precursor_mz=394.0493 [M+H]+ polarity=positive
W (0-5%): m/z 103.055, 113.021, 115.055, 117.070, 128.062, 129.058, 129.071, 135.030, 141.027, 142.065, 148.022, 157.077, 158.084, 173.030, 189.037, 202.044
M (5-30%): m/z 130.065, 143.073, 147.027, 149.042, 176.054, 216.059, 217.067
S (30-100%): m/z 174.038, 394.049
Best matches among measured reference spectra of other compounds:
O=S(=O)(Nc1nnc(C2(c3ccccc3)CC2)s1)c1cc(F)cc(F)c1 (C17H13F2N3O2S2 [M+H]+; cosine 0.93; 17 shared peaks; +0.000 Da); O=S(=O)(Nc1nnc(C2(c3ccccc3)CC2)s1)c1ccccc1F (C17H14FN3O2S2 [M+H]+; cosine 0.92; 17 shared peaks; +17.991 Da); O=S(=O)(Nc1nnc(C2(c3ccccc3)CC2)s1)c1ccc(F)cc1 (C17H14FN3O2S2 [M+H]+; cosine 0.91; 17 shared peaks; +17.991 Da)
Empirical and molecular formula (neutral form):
C17H13F2N3O2S2
Composition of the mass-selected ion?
C17H14F2N3O2S2+
Which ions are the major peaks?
216.059 C11H10N3S+; 117.070 C9H9+; 115.055 C9H7+
DBE:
12
Annotation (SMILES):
O=S(=O)(Nc1nnc(C2(c3ccccc3)CC2)s1)c1ccc(F)c(F)c1
MS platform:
Bruker timsTOF Pro 2
CE:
stepped 20/40/60 eV
CCS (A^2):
278.1
